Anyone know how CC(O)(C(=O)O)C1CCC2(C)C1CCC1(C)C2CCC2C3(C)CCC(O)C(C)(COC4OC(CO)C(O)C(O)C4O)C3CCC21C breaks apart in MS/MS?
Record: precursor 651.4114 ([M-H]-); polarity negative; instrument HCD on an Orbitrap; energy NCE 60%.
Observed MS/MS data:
59.0135	100
71.0135	55
89.0240	32
101.0241	84
